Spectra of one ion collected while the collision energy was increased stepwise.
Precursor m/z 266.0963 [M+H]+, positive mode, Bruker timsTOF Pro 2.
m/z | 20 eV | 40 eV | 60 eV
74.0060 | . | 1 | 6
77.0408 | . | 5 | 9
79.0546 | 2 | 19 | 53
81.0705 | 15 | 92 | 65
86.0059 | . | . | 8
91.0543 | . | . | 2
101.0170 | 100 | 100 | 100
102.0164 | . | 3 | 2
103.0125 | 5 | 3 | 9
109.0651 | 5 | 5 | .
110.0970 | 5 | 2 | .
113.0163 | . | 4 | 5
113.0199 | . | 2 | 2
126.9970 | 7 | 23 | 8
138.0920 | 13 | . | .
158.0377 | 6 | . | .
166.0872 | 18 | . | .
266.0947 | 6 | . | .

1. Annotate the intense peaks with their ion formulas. 166.0872 C9H12NO2+, 138.0920 C8H12NO+, 126.9970 C4H3N2OS+, 101.0170 C3H5N2S+, 81.0705 C6H9+, 79.0546 C6H7+
2. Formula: C12H15N3O2S
3. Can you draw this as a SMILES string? O=C(CNC(=O)C1CCC2CC21)Nc1nccs1
